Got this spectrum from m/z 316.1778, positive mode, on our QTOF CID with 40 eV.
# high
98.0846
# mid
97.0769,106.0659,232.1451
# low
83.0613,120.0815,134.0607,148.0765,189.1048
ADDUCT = [M+H]+
NEUTRAL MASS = 315.1695
FORMULA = C16H21N5O2
PRECURSOR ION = C16H22N5O2+
FRAGMENTS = 232.1451 C13H18N3O+, 106.0659 C7H8N+, 98.0846 C5H10N2+
SMILES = CCc1cccnc1C(=O)N1CCN(C)C(c2nc(C)no2)C1
